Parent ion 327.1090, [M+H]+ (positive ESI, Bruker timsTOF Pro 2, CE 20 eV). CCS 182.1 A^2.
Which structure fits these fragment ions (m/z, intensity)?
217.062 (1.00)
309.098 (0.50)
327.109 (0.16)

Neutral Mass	326.1015
Formula	C16H14N4O4
Fragments	309.098 C16H13N4O3+, 217.062 C11H9N2O3+
Neutral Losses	H2O (water) to 309.098
Smiles	CCn1c(=O)[nH]c2cc(C(=O)Nc3cccnc3O)ccc2c1=O
